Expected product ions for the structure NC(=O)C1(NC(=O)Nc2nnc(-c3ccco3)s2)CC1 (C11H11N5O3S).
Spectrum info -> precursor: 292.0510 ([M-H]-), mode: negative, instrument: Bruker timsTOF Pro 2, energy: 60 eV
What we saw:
#peak_mz | rel. int. | Annotation
125.0373 | 5 | C5H5N2O2-
110.9906 | 9 | 
110.9872 | 3 | 
97.9828 | 100 | C2N3S-
82.9951 | 16 | 
82.0294 | 2 | C4H4NO-
79.0187 | 3 | 
72.9863 | 37 | 
CCS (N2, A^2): 249.6
